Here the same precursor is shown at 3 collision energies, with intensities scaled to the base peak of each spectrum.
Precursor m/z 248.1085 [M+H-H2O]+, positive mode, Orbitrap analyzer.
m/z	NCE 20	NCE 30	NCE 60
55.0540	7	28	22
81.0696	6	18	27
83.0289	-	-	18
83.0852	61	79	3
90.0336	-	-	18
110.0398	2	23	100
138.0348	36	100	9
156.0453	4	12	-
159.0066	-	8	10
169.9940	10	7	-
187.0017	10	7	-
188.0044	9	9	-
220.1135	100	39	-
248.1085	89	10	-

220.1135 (C13H15FNO+) rules the low-energy spectrum, and 110.0398 (C6H5FN+) rules the high-energy one.
- Label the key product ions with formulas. 220.1135 C13H15FNO+; 138.0348 C7H5FNO+; 110.0398 C6H5FN+; 90.0336 C6H4N+; 83.0852 C6H11+; 81.0696 C6H9+; 55.0540 C4H7+
- Which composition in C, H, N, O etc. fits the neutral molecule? C14H16FNO3
- Write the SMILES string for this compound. O=C(O)C1CCCCC1C(=O)Nc1ccccc1F
- Which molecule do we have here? 2-[(2-fluorophenyl)carbamoyl]cyclohexane-1-carboxylic acid
